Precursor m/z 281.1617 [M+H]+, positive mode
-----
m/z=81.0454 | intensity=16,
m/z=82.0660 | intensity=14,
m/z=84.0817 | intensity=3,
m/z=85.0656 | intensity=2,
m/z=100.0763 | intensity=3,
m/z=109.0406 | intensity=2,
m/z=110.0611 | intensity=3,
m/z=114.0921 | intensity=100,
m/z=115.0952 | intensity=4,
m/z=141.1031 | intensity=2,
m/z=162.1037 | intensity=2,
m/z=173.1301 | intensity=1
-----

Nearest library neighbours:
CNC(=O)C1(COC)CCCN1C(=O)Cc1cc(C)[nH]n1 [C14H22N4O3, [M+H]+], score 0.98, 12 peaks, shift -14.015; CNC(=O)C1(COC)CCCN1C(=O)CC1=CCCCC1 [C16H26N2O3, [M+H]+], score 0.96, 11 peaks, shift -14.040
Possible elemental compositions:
C13H20N4O3 (+3.2 ppm), C13H20F4N2 (-6.6 ppm), C13H23ClF2N2 (+9.4 ppm); 13 CHNOPSFCl formulas within 10 ppm
What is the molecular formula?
C13H20N4O3
Top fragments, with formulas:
114.0921 C6H12NO+; 100.0763 C5H10NO+; 82.0660 C5H8N+; 81.0454 C4H5N2+
Best-matching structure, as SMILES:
CNC(=O)C1(COC)CCCN1C(=O)Cc1ccn[nH]1
MS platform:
Bruker timsTOF Pro 2
Which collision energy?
40 eV
